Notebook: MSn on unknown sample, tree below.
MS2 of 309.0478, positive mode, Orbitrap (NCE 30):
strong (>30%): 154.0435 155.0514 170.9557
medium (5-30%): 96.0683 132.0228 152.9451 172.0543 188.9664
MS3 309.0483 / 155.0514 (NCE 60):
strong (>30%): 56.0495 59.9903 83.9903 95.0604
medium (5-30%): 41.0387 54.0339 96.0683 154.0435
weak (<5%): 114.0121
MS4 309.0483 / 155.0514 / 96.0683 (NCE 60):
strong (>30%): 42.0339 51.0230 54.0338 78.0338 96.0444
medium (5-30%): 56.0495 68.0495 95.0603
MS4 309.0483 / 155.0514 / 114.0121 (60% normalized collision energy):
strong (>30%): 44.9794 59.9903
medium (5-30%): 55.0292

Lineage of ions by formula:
C12H13N4O2S2+, minus C6H4NO2S gives C6H9N3S+, minus CHNS gives C5H8N2+
C12H13N4O2S2+, minus C6H4NO2S gives C6H9N3S+, minus C3H5 gives C3H4N3S+
ADDUCT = [M+H]+
FORMULA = C12H12N4O2S2
SMILES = [N+](=O)([O-])c1ccccc1SCc1n[nH]c(=S)n1CC=C
